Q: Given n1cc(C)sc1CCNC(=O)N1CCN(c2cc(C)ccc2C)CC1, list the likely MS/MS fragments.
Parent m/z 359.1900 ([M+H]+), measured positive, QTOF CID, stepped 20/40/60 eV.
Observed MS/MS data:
- 73.011 | 4
- 113.030 | 4 (C5H7NS+)
- 126.038 | 42 (C6H8NS+)
- 132.082 | 3 (C9H10N+)
- 133.090 | 4 (C9H11N+)
- 148.113 | 12 (C10H14N+)
- 169.044 | 100 (C7H9N2OS+)
- 191.155 | 60 (C12H19N2+)
- 217.135 | 2 (C13H17N2O+)
- 359.191 | 7 (C19H27N4OS+)
Collision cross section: 197.4
